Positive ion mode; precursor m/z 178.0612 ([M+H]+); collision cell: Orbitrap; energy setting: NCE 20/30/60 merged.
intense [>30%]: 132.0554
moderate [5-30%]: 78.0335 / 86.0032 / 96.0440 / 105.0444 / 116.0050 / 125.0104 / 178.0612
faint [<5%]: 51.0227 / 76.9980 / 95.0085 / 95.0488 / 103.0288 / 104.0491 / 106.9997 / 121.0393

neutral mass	177.0538
precursor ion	C8H8N3O2+
fragments	132.0554 C7H6N3+; 103.0288 C6H3N2+
neutral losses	CH2O2 (formic acid (or H2O + CO)) to 132.0554
formula	C8H7N3O2
rdbe	7
groups	carboxylic acid, pyridine, pyrazole
smiles	O=C(O)Cn1ncc2cccnc21
